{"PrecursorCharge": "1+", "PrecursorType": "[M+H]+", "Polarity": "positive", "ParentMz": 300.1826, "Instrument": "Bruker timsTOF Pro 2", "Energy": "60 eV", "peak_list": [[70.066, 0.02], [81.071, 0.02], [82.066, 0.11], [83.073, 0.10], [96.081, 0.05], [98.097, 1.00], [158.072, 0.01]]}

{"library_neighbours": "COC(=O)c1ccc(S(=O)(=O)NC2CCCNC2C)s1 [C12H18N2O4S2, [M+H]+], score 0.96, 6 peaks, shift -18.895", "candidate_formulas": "C16H21N5O (+2.4 ppm), C15H26ClN3O (-3.7 ppm), C8H25N7O3S (+4.6 ppm), C10H26ClN5O3 (+9.7 ppm); 16 CHNOPSFCl formulas within 10 ppm", "formula": "C16H21N5O", "rdbe": "9", "smiles": "CCC1(C(=O)NCc2cccc(-n3cncn3)c2)CCCN1"}
